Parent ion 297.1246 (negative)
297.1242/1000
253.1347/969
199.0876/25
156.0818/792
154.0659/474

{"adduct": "[M-H]-", "formula": "C17H18N2O3", "rdbe": "10", "smiles": "C1CC(C(=O)O)CN1C(=O)c1ccc(-c2ccccc2)n1C", "instrument": "Bruker timsTOF Pro 2", "collision_energy": "20/40/60 eV combined", "ccs": "184.9"}
